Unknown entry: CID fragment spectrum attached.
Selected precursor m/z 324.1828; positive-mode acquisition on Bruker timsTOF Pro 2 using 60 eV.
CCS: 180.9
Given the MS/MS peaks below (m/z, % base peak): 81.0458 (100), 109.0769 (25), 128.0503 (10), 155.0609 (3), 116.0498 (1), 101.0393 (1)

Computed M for [M+H]+: 324.1828 - 1.0073 = 323.1755
A 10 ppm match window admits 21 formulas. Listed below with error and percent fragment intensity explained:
C15H22FN5O2 -0.7 ppm, 98%
C16H26N3O2P -2.3 ppm, 98%
C18H21N5O +2.8 ppm, 100%
C17H26ClN3O -2.8 ppm, 91%
C15H25N5OS -7.6 ppm, 98%
Selected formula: C18H21N5O (error +2.8 ppm, RDBE 11).
Breaking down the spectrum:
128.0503 C9H6N+, loss of C9H16N4O
109.0769 C6H9N2+, loss of C12H13N3O
81.0458 C4H5N2+, loss of C14H17N3O
Here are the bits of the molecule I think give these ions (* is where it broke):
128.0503 *c1cc(*)c2ccccc2n1
109.0769 *Cc1ccnn1CC
The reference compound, CCNC(=O)c1cc(NCc2ccnn2CC)nc2ccccc12, has the formula C18H21N5O.
